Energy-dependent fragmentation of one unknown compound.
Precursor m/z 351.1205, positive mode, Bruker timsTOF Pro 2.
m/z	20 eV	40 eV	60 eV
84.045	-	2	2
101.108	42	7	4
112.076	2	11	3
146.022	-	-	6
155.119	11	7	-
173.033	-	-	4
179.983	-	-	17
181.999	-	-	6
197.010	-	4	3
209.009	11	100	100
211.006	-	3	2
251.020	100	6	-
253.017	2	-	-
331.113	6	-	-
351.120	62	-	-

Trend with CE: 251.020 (C9H7ClF3N2O+) dominant early, 209.009 (C7H5ClF3N2+) dominant late.
1. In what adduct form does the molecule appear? [M+H]+
2. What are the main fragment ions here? 251.020 C9H7ClF3N2O+; 209.009 C7H5ClF3N2+; 179.983 C6H2ClF3N+; 155.119 C8H15N2O+; 112.076 C6H10NO+; 101.108 C5H13N2+
3. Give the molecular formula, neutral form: C14H18ClF3N4O
4. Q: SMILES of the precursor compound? O=C(CCNc1ncc(C(F)(F)F)cc1Cl)N1CCCNCC1
